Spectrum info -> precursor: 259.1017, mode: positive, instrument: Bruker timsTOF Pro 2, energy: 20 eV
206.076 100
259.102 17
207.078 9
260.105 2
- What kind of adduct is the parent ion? [M+H]+
- Molecular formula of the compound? C13H14N4S
- Putative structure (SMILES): Cc1ccccc1-c1nnc(SCCC#N)n1C
